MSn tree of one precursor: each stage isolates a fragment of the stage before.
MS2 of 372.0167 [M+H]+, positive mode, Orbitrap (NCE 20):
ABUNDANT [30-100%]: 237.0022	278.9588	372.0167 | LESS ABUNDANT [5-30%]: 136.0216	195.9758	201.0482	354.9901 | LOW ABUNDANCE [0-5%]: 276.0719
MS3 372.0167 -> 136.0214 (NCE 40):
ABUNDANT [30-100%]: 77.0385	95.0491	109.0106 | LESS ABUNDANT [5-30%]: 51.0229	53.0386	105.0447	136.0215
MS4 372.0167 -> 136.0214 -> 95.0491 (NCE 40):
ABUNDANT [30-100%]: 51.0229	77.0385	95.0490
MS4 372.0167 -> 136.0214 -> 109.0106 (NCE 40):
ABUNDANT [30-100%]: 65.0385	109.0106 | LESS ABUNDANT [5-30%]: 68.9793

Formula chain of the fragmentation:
C17H15BrN3S+ -(C10H9BrN2)-> C7H6NS+ -(CHN)-> C6H5S+
Deduce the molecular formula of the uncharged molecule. C17H14BrN3S
Output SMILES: Cc1c(C(=S)Nc2ccccc2)cnn1-c1ccc(Br)cc1
